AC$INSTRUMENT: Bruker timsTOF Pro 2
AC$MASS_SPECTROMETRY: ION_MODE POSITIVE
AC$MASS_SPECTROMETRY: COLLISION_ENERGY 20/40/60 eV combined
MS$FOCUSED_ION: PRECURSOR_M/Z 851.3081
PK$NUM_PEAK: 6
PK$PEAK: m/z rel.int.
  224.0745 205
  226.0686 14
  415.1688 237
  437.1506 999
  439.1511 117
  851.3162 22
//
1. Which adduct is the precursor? [2M+Na]+
2. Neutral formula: C22H26N2O4S
3. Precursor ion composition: C44H52N4NaO8S2+
4. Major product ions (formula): 437.1506 C22H26N2NaO4S+, 224.0745 C11H14NO2S+
5. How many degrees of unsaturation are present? 11
6. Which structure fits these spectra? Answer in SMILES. COc1ccc2c(c1)CCCN2C(=O)C1CCCCN1S(=O)(=O)c1ccccc1
